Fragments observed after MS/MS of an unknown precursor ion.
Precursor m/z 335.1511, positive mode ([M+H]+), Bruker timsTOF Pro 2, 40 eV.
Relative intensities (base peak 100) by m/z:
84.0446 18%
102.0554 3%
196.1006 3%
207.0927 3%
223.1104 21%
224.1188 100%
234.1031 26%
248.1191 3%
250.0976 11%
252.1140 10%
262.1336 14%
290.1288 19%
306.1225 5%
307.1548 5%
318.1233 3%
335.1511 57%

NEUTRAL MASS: 334.1430
PRECURSOR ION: C19H19N4O2+
FRAGMENTS: 290.1288 C18H16N3O+; 234.1031 C15H12N3+; 224.1188 C14H14N3+
NEUTRAL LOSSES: CH3NO (formamide (or NH3 + CO)) to 290.1288
FORMULA: C19H18N4O2
RDBE: 13
GROUPS: amide, lactam, benzene ring, imidazole
SMILES: Cn1c(-c2cccc(NC(=O)C3CCC(=O)N3)c2)nc2ccccc21
